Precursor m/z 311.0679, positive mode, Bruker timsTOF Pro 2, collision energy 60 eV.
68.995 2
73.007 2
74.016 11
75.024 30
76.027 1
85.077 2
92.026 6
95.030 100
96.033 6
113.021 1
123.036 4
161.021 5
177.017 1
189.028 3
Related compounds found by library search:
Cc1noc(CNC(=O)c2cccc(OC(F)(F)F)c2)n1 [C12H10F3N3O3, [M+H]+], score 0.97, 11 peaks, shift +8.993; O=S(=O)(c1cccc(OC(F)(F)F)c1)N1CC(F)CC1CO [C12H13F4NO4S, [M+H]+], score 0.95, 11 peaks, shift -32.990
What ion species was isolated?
[M+H]+
Candidate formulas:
C14H15FN2OS2 (-1.2 ppm), C11H13F3N2O3S (+2.3 ppm), C9H16ClN4O4P (+2.8 ppm), C10H18ClF3O3S (-3.6 ppm); 75 CHNOPSFCl formulas within 10 ppm
MolecularFormula:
C11H13F3N2O3S
Annotated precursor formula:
C11H14F3N2O3S+
Identify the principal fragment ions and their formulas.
161.021 C7H4F3O+, 92.026 C6H4O+
Proposed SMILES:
NC1CCN(S(=O)(=O)c2ccc(OC(F)(F)F)cc2)C1
